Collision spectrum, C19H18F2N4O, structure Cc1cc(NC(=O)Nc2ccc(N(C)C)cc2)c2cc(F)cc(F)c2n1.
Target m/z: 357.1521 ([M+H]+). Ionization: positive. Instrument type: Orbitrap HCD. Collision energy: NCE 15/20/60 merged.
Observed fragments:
195.073 | 100
221.052 | 6
357.152 | 17
